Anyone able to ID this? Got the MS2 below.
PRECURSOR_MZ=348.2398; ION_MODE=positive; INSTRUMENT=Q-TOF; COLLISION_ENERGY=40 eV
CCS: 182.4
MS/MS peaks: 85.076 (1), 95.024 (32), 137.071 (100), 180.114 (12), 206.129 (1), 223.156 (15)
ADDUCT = [M+H]+
FORMULA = C18H29N5O2
SMILES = CC(C)n1ccc(C(=O)N2CCN(C(=O)NC3CCCCC3)CC2)n1
